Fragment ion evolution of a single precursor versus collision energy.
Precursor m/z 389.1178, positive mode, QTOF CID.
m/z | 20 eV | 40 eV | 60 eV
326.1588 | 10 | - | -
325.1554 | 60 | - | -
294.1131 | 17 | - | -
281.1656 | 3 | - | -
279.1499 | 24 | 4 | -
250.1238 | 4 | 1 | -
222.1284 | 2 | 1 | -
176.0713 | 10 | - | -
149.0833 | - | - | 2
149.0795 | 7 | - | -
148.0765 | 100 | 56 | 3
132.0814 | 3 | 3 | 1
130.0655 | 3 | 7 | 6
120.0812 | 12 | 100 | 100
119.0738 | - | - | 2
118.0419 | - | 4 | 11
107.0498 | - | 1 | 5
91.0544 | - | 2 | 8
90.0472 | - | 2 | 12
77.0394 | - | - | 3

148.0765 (C9H10NO+) dominates at low energy and 120.0812 (C8H10N+) at high energy.
Anyone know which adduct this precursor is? [M+H]+. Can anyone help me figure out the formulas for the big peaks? 176.0713 C10H10NO2+; 148.0765 C9H10NO+; 120.0812 C8H10N+; 118.0419 C8H6O+; 90.0472 C7H6+. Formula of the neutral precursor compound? C19H20N2O5S. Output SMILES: CNC(=O)c1ccc(CS(=O)(=O)N2CCc3ccccc3C2C(=O)O)cc1. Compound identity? 2-{[4-(methylcarbamoyl)phenyl]methanesulfonyl}-1,2,3,4-tetrahydroisoquinoline-1-carboxylic acid.
